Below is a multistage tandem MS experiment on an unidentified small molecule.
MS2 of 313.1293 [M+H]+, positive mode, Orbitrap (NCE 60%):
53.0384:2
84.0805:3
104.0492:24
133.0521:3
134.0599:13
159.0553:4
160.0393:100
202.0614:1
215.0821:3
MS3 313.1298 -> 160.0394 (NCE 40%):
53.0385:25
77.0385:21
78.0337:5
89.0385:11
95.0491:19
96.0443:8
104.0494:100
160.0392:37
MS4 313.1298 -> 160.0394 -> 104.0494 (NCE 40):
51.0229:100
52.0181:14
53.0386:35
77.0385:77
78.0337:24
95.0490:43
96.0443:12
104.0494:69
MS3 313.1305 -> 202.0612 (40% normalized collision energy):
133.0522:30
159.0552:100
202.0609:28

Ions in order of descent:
C16H17N4O3+ -(C7H11N3O)-> C9H6NO2+ -(C2O2)-> C7H6N+
{"formula": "C16H16N4O3", "smiles": "O=C(c1cc2nc(C)ccc2o1)N1CCCCC1c1ncon1"}
